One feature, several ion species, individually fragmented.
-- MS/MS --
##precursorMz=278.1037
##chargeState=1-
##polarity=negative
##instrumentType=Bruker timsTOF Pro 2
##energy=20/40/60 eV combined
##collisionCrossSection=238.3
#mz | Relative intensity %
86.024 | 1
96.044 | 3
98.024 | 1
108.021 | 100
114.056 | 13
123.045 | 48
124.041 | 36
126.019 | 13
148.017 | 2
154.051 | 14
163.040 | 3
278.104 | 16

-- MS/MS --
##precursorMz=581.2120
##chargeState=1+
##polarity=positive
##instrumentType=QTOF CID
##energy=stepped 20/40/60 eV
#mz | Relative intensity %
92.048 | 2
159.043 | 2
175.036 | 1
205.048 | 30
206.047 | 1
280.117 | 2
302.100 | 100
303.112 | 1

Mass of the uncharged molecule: 279.1110 from 278.1037 as [M-H]-, 279.1114 from 581.2120 as [2M+Na]+.
Neutral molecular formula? C14H17NO5
Which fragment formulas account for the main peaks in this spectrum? from the [2M+Na]+ precursor, 302.100 C14H17NNaO5+
SMILES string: COc1ccccc1OCC(=O)NC1(C(=O)O)CCC1
